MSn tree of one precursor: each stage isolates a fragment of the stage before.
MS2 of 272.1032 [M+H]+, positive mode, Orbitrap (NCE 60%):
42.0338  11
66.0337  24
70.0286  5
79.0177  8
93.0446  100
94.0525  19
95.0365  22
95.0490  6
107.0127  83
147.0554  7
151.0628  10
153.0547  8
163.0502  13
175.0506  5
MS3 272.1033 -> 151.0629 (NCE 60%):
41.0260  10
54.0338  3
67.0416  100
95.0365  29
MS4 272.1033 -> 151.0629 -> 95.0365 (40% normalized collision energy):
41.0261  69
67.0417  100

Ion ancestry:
C14H14N3O3+ -(C6H5N2O)-> C8H9NO2+ -(C3H4O)-> C5H5NO+
FORMULA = C14H13N3O3
SMILES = Cc1nccc(C(=O)Nc2ccc3c(c2)OCCO3)n1
